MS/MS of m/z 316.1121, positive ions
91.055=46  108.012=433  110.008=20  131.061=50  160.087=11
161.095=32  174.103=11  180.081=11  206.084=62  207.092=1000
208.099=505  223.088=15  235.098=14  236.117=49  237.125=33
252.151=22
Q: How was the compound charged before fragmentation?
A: [M+H]+
Q: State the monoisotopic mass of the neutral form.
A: 315.1041
Q: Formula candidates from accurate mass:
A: C11H20F3N3S2 (-0.8 ppm), C10H23Cl2N5S (-0.9 ppm), C16H17N3O2S (+2.1 ppm); 48 CHNOPSFCl formulas within 10 ppm
Q: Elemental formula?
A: C16H17N3O2S
Q: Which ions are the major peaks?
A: 208.099 C14H12N2+, 207.092 C14H11N2+, 206.084 C14H10N2+, 131.061 C8H7N2+, 108.012 C2H6NO2S+, 91.055 C7H7+
Q: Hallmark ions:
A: 91.055 = benzyl/tropylium
Q: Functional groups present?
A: sulfonamide, benzene ring, imidazole
Q: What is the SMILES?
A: CN(C)S(=O)(=O)n1c(Cc2ccccc2)nc2ccccc21
Q: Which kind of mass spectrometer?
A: Bruker timsTOF Pro 2
Q: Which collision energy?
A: 40 eV
Q: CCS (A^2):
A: 168.7
